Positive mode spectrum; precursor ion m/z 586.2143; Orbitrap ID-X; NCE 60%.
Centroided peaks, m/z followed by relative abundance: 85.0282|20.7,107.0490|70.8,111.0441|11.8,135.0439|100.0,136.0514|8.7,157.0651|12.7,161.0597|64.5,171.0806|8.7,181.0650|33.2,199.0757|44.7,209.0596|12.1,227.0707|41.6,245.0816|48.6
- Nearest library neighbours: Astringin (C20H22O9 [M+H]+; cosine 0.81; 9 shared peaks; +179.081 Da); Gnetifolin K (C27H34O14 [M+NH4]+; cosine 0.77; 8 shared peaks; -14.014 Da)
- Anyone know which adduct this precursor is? [M+NH4]+
- Determine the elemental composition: C26H32O14
- Identify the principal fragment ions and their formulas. 161.0597 C10H9O2+, 135.0439 C8H7O2+, 107.0490 C7H7O+
- Anyone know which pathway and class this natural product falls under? Shikimates and Phenylpropanoids > Stilbenoids
- Molecular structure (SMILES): OCC1OC(Oc2cc(O)cc(C=Cc3ccc(OC4OC(CO)C(O)C(O)C4O)cc3O)c2)C(O)C(O)C1O
- Any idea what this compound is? Mulberroside A
